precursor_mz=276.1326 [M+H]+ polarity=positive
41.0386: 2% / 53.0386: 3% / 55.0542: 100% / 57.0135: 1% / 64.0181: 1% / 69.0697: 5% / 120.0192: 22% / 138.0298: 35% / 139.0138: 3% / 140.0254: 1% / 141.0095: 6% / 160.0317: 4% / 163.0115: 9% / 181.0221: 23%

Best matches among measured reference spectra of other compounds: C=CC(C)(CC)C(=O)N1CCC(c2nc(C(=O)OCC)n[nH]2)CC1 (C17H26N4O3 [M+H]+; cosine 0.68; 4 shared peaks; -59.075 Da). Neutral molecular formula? C12H16F3N3O. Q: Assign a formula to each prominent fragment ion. 181.0221 C8H3F2N2O+, 69.0697 C5H9+, 55.0542 C4H7+. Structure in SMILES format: CC(C)C1CC(NC(=O)c2[nH]ncc2C(F)(F)F)C1. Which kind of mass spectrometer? Orbitrap ID-X. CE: NCE 60.
